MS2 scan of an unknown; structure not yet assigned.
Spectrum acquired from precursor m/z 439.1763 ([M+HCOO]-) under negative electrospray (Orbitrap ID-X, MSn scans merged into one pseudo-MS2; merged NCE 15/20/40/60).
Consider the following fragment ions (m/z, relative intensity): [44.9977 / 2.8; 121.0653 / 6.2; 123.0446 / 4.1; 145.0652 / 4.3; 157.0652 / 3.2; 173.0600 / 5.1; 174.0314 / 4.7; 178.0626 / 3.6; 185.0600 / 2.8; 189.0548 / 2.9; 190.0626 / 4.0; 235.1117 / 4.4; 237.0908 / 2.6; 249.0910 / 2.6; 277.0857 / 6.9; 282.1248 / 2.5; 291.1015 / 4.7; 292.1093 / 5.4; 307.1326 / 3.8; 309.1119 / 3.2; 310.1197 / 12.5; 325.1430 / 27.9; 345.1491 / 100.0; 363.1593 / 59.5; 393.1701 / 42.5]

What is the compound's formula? C21H27FO6. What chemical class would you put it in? Steroids and steroid derivatives / Hydroxysteroids. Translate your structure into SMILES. CC12C=CC(=O)C=C1CCC1C3CC(O)C(O)(C(=O)CO)C3(C)CC(O)C12F. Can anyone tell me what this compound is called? triamcinolone.
